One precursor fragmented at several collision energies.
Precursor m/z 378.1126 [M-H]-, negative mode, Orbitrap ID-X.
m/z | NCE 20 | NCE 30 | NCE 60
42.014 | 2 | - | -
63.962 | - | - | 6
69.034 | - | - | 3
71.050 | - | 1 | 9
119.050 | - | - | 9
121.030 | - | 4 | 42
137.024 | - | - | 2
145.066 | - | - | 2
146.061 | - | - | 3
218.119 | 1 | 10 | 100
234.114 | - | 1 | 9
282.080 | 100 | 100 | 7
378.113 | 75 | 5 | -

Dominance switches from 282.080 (C13H16NO4S-) to 218.119 (C13H16NO2-) across the collision energy range.
1. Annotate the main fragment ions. 282.080 C13H16NO4S-, 218.119 C13H16NO2-
2. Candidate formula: C17H21N3O5S
3. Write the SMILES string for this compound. Cc1cc(NS(=O)(=O)c2cccc(C(=O)N3CCOCC(C)C3)c2)no1
